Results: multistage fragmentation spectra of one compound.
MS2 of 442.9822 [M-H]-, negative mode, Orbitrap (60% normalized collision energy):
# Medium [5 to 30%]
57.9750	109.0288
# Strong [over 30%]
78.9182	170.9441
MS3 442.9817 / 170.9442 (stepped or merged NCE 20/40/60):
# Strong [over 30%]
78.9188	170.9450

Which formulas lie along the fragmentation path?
C18H12BrN4O3S-, minus C12H8N4O2S gives C6H4BrO-
Give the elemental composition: C18H13BrN4O3S
Give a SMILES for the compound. c12ccccc1OCC(c1nn3c(COc4ccc(Br)cc4)nnc3s1)O2
